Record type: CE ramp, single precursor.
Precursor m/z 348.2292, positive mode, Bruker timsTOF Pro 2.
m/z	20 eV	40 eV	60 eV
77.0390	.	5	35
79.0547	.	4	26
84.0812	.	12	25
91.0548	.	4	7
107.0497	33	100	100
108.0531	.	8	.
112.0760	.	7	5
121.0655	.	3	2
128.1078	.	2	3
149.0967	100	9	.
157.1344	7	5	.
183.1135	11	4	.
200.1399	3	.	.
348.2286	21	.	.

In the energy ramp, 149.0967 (C10H13O+) starts as the base peak and 107.0497 (C7H7O+) ends as it.
{"adduct": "[M+H]+", "formula": "C19H29N3O3", "smiles": "CCNC(=O)C1CCCN(C(=O)NCc2ccccc2OC(C)C)C1"}
